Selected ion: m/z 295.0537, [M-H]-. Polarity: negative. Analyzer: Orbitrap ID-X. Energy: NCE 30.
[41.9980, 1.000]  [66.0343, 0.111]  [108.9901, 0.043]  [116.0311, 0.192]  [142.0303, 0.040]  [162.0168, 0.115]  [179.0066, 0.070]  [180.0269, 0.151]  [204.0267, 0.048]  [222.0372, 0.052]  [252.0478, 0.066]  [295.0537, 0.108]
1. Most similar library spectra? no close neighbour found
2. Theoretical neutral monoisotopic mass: 296.0620
3. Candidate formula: C10H11F3N2O5
4. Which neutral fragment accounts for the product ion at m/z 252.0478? CHNO
5. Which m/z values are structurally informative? 41.9980 = cyanate
6. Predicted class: Nucleosides, nucleotides, and analogues > Pyrimidine nucleosides > Pyrimidine 2-deoxyribonucleosides
7. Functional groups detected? alcohol, pyrimidine, trifluoromethyl
8. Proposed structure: FC(F)(F)c1cn(C2CC(O)C(CO)O2)c(=O)[nH]c1=O
9. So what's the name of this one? Trifluridine
